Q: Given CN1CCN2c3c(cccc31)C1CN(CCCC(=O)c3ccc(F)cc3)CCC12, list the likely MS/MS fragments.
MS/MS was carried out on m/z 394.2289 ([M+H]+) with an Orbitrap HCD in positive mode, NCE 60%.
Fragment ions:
LOW ABUNDANCE (<5%): 172.099 186.115 187.123 200.118 201.126 213.139. LESS ABUNDANT (5-30%): 185.107. ABUNDANT (>30%): 123.024 165.071.
